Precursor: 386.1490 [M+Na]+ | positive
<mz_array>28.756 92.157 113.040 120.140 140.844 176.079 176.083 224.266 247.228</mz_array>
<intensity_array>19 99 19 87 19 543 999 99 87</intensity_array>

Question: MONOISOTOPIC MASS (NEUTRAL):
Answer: 363.1583
Question: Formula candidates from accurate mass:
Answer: C18H28ClF2NS (-0.3 ppm), C13H26ClN7OS (-2.8 ppm), C21H21N3O3 (+4.1 ppm); 65 CHNOPSFCl formulas within 10 ppm
Question: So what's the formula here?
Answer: C21H21N3O3
Question: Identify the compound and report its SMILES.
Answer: Cc1c(C(=O)NC2CCCN(c3cccnc3)C2=O)oc2c(C)cccc12
Question: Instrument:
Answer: Bruker timsTOF Pro 2
Question: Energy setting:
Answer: 40 eV
Question: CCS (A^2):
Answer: 251.9
